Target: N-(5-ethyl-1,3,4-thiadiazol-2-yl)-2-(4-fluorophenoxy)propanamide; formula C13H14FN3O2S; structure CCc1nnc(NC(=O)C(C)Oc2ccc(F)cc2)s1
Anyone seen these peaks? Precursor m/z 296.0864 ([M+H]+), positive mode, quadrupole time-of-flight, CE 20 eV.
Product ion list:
Product m/z	relative abundance	annotation
129.0357	15
130.0203	4
130.0436	20	C4H8N3S+
139.0554	10	C8H8FO+
156.0595	86	C6H10N3S+
158.0549	5
184.0543	3	C7H10N3OS+
185.0624	100
187.0595	6
296.0867	91	C13H15FN3O2S+
CCS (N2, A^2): 169.3
